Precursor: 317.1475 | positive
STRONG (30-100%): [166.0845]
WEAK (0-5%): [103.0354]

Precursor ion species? [M+H]+
Proposed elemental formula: C15H19F3N2O2
Assign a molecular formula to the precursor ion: C15H20F3N2O2+
Can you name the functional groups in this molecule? amide; methoxy; tertiary amine; benzene ring; piperidine; trifluoromethyl
Tentative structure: COc1cccc(NC(=O)CN2CCCC(C(F)(F)F)C2)c1
Which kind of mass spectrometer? Bruker timsTOF Pro 2
Collision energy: 40 eV
CCS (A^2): 172.6
